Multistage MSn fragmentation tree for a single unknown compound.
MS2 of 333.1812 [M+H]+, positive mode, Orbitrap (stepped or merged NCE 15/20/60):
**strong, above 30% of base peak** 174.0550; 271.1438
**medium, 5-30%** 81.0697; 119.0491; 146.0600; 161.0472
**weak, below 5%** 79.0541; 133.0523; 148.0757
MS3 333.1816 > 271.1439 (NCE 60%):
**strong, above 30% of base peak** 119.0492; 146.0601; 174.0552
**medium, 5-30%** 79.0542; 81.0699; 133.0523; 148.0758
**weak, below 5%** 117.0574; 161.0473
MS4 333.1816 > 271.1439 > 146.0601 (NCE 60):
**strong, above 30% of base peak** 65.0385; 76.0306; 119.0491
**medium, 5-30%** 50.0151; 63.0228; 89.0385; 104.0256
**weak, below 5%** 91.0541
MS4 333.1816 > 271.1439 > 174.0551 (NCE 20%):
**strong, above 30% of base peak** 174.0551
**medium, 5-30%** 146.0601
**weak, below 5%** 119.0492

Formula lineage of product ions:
C18H25N2O4+ -(C2H6O2)-> C16H19N2O2+ -(C7H11NO)-> C9H8NO+
C18H25N2O4+ -(C2H6O2)-> C16H19N2O2+ -(C6H11N)-> C10H8NO2+
Q: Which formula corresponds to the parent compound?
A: C18H24N2O4
Q: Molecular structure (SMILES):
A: COc1ccc2cc(C(=O)NCC3(OCCO)CCCC3)[nH]c2c1
